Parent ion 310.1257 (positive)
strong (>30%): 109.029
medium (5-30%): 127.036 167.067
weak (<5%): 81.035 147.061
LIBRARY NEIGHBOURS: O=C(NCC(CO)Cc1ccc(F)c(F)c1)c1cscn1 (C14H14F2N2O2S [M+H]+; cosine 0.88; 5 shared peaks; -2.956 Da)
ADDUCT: [M+H]+
CANDIDATE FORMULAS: C16H17F2NO3 (+2.5 ppm), C10H19N3O8 (+3.9 ppm), C9H20FN7S2 (-6.9 ppm), C11H20FN3O4S (+8.3 ppm); 33 CHNOPSFCl formulas within 10 ppm
FORMULA: C16H17F2NO3
RDBE: 8
SMILES: Cc1ccoc1C(=O)NCC(CO)Cc1ccc(F)c(F)c1
INSTRUMENT: Bruker timsTOF Pro 2
COLLISION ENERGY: 40 eV
CCS: 166.7
